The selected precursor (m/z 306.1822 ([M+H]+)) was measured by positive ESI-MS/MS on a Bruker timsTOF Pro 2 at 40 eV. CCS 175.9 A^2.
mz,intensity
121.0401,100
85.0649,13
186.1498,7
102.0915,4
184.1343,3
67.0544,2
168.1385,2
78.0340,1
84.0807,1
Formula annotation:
C16H23N3O3
Deduced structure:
C1CCC(CN(CC2CCCO2)C(=O)Nc2cccnc2)O1
Name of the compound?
3,3-bis[(oxolan-2-yl)methyl]-1-(pyridin-3-yl)urea
